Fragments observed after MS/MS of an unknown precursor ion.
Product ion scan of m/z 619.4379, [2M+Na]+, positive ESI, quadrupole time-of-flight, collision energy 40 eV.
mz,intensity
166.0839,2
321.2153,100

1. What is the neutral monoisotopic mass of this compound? 298.2256
2. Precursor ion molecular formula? C32H60N4NaO6+
3. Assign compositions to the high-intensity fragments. 321.2153 C16H30N2NaO3+
4. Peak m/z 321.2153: C16H30N2NaO3+
5. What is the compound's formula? C16H30N2O3
6. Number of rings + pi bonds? 3
7. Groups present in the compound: carboxylic acid; amide; tertiary amine
8. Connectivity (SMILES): CCC(C)N(CC(=O)O)CC(=O)NC1CCCC(C)C1C
